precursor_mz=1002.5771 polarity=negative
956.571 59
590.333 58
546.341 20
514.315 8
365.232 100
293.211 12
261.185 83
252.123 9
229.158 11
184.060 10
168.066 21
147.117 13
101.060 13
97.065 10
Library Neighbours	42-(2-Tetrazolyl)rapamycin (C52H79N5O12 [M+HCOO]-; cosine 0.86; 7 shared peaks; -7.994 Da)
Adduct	[M+HCOO]-
Formula	C53H83NO14
Fragments	956.571 C53H82NO14-, 101.060 C5H9O2-, 97.065 C6H9O-
Class	Phenylpropanoids and polyketides > Macrolide lactams
Name	001, RAD
Smiles	COC1CC2CCC(C)C(O)(O2)C(=O)C(=O)N2CCCCC2C(=O)OC(C(C)CC2CCC(OCCO)C(OC)C2)CC(=O)C(C)C=C(C)C(O)C(OC)C(=O)C(C)CC(C)C=CC=CC=C1C
Instrument	Orbitrap ID-X
Collision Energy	20% (normalized)
